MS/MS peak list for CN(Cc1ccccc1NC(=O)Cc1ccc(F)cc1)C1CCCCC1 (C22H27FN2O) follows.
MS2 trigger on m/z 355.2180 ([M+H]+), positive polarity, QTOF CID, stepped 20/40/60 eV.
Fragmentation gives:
#1 355.2189	999 C22H28FN2O+
#2 106.0655	968 C7H8N+
#3 242.0985	781 C15H13FNO+
#4 109.0453	509 C7H6F+
#5 214.1034	224 C14H13FN+
#6 114.1282	125 C7H16N+
#7 146.0607	106 C9H8NO+
#8 224.0875	67 C15H11FN+
#9 197.0767	51
#10 118.0655	38 C8H8N+
#11 79.0545	34 C6H7+
#12 77.0387	33 C6H5+
Collision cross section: 184.3
